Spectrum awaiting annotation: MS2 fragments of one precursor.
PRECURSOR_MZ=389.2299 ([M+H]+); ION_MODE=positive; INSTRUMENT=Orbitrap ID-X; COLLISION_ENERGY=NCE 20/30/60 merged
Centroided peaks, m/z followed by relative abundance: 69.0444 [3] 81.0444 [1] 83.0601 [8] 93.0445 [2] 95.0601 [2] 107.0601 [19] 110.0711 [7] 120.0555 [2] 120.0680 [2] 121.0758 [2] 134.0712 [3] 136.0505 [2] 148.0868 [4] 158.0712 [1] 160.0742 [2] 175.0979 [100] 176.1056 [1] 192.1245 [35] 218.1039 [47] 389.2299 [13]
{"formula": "C19H28N6O3", "groups": "carboxylic acid; urea; imidazole", "smiles": "CC(NC(=O)NC(c1nccn1C)c1nccn1C)C1CC(C(=O)O)C1(C)C"}
